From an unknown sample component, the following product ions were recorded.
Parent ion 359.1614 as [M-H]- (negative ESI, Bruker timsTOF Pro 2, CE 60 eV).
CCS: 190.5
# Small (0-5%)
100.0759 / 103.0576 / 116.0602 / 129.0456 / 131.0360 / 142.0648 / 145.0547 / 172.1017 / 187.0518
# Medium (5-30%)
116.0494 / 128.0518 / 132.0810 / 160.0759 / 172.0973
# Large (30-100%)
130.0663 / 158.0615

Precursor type [M-H]-; M(neutral) = 359.1614 + 1.0073 = 360.1687 Da.
Mass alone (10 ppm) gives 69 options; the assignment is C19H24N2O5, error +0.4 ppm, RDBE 9.
Consistent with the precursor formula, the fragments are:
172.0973 C8H14NO3-, loss of C11H9NO2
160.0759 C10H10NO-, loss of C9H13NO4
158.0615 C10H8NO-, loss of C9H15NO4
132.0810 C9H10N-, loss of C10H13NO5
130.0663 C9H8N-, loss of C10H15NO5
Fragmentation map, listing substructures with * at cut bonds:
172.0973 *N(CCC(=O)O)C1CCOCC1
160.0759 *C1CC(=O)N(C)c2ccccc21
158.0615 *C1CC(=O)N(C)c2ccccc21
The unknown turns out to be 3-[1-(1-methyl-2-oxo-1,2,3,4-tetrahydroquinolin-4-yl)-N-(oxan-4-yl)formamido]propanoic acid; its formula is C19H24N2O5 and its SMILES is CN1C(=O)CC(C(=O)N(CCC(=O)O)C2CCOCC2)c2ccccc21.
